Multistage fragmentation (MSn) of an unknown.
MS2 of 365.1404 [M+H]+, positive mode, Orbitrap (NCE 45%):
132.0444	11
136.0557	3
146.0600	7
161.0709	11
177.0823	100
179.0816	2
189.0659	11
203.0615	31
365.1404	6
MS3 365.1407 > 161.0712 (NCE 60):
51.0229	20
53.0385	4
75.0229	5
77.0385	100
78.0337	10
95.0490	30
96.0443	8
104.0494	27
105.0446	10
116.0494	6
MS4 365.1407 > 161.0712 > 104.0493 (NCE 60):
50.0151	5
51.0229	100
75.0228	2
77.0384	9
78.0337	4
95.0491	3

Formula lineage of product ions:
C20H18FN4O2+ -(C11H9FN2O)-> C9H9N2O+ -(C2H3NO)-> C7H6N+
1. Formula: C20H17FN4O2
2. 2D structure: c1cc(F)ccc1-c1cc(C(=O)Nc2ccc3c(c2)C(=O)NCC3)n(C)n1
